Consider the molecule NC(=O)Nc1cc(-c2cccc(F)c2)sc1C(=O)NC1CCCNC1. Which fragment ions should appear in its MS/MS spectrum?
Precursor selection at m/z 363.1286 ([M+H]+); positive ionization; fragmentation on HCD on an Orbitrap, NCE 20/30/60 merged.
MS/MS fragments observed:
strong (>30%): 84.0807 [C5H10N+] 220.0232 [C11H7FNOS+] 127.0867 [C6H11N2O+] 246.0028 [C12H5FNO2S+] 320.1232 [C16H19FN3OS+]
medium (5-30%): 101.1074 [C5H13N2+] 148.0558 56.0494 [C3H6N+] 346.1023 [C17H17FN3O2S+] 263.0290 [C12H8FN2O2S+] 363.1288 [C17H20FN4O2S+]
weak (<5%): 194.0438 [C10H9FNS+] 192.0282 [C10H7FNS+] 190.0126 [C10H5FNS+] 55.0542 [C4H7+] 237.0497 [C11H10FN2OS+] 161.0638 165.0172
